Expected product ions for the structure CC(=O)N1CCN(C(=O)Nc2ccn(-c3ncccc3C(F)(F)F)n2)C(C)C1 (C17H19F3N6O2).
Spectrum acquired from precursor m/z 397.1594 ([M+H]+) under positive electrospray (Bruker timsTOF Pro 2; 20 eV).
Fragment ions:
strong (>30%): 397.160 127.087 169.098 143.119
medium (5-30%): 255.049
weak (<5%): 235.043 101.108
CCS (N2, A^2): 190.9
